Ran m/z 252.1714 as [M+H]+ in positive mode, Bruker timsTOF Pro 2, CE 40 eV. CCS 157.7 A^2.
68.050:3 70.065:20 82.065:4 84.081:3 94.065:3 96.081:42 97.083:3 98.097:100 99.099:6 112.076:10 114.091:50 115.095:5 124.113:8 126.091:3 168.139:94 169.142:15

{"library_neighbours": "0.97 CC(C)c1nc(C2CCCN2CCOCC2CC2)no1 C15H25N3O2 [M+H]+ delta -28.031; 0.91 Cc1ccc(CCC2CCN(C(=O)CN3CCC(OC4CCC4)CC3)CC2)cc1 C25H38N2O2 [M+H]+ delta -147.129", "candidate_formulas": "C10H22FN3O3 (-1.6 ppm), C13H21N3O2 (+3.0 ppm), C11H26NO3P (-3.6 ppm), C8H22ClN7 (+6.4 ppm); 5 CHNOPSFCl formulas within 10 ppm", "formula": "C13H21N3O2", "diagnostic_ions": "70.065 = pyrrolinium (proline/pyrrolidine immonium)", "rdbe": "5", "smiles": "Cc1nc(C2CCCN2CCOCC2CC2)no1", "name": "3-{1-[2-(cyclopropylmethoxy)ethyl]pyrrolidin-2-yl}-5-methyl-1,2,4-oxadiazole"}
